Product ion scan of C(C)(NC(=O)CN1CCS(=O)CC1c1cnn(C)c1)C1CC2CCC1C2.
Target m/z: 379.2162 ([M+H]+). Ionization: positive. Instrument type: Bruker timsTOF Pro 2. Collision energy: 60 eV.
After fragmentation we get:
67.055 98 C5H7+
72.045 40 C3H6NO+
73.040 28 C2H5N2O+
77.006 52 C2H5OS+
77.039 21
79.055 152 C6H7+
81.070 999 C6H9+
87.056 66 C3H7N2O+
95.086 40 C7H11+
101.072 44 C4H9N2O+
106.054 24 C6H6N2+
109.077 219 C6H9N2+
123.117 215 C9H15+
157.044 20 C6H9N2OS+
Collision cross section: 196.5
